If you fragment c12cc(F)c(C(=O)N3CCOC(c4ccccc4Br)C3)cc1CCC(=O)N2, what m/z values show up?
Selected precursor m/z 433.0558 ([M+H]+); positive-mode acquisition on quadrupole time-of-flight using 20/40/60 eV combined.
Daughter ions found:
LARGE (above 30% of base peak): 192.0466 | MEDIUM (5-30%): 136.0565; 164.0516; 346.0245; 433.0565 | SMALL (below 5%): 150.0356; 267.1064
